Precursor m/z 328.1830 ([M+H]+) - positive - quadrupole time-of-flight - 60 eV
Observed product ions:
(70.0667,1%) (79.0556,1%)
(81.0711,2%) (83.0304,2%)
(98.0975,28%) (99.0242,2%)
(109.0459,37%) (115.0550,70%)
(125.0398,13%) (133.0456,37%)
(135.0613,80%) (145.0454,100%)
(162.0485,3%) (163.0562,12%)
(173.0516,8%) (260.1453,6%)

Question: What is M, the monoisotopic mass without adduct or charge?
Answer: 327.1747
Question: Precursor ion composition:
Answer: C19H23FN3O+
Question: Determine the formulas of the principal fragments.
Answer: 145.0454 C10H6F+, 135.0613 C9H8F+, 133.0456 C9H6F+, 109.0459 C7H6F+, 98.0975 C6H12N+
Question: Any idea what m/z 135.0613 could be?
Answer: C9H8F+
Question: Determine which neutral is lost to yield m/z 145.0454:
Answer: C9H17N3O
Question: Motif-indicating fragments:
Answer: 109.0459 = fluorobenzyl
Question: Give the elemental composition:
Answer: C19H22FN3O
Question: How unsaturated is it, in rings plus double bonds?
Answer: 10
Question: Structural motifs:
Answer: amide; benzene ring; piperidine; pyrazole; aryl fluoride
Question: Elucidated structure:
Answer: O=C(C1CC1c1ccc(F)cc1)N1CCCCC1Cn1cccn1
